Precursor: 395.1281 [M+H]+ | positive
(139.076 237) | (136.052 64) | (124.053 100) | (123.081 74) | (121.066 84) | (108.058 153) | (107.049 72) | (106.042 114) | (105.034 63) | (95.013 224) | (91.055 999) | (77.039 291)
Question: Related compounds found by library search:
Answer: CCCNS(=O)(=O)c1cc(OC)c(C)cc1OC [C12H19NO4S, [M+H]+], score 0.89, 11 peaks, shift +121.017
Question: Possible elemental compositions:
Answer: C18H22N2O6S (+2.5 ppm), C13H26ClF2N2O5P (-7.0 ppm), C17H15ClN10 (+9.8 ppm); 174 CHNOPSFCl formulas within 10 ppm
Question: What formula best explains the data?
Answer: C18H22N2O6S
Question: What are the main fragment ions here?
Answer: 139.076 C8H11O2+, 91.055 C7H7+, 77.039 C6H5+
Question: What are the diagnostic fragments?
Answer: 77.039 = phenyl
Question: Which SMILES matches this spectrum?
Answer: COc1cc(S(=O)(=O)N2CCN(C(=O)c3ccco3)CC2)c(OC)cc1C
Question: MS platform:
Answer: Bruker timsTOF Pro 2
Question: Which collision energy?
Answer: 60 eV
Question: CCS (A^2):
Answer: 190.2
